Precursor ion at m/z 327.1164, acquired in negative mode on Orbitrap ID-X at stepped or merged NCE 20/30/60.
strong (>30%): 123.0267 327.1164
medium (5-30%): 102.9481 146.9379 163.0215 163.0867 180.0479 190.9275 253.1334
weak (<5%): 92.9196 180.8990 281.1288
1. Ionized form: [M-H]-
2. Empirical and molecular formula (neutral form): C18H20N2O2S
3. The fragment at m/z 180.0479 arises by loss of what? C9H9NO
4. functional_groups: amide; methoxy; thioether; benzene ring
5. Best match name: N'-(3-methoxy-4-methylbenzylidene)-2-[(2-methylphenyl)sulfanyl]acetohydrazide
6. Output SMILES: COc1cc(C=NNC(=O)CSc2ccccc2C)ccc1C
